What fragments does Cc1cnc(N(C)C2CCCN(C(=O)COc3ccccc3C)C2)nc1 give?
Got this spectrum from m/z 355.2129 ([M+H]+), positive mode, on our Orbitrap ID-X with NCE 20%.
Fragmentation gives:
84.081:52 <C5H10N+> | 204.138:49 <C13H18NO+> | 232.133:250 <C14H18NO2+> | 355.213:999 <C20H27N4O2+>
